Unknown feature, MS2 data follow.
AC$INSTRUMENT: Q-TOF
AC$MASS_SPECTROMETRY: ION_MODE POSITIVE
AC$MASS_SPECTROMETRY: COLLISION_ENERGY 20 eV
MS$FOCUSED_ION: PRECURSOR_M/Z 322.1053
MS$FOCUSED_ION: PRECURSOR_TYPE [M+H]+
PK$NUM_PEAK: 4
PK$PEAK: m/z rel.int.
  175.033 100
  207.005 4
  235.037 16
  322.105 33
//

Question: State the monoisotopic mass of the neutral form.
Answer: 321.0970
Question: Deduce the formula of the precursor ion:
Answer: C15H20N3OS2+
Question: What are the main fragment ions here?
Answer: 235.037 C11H11N2S2+, 207.005 C9H7N2S2+, 175.033 C9H7N2S+
Question: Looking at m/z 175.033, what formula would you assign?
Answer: C9H7N2S+
Question: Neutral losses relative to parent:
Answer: C4H9NO (morpholine) to 235.037
Question: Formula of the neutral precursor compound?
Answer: C15H19N3OS2
Question: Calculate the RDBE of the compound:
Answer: 8
Question: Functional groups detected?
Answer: tertiary amine, thioether, pyridine, morpholine, thiazole
Question: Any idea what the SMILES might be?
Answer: c1ccc(-c2nc(CSCCN3CCOCC3)cs2)nc1
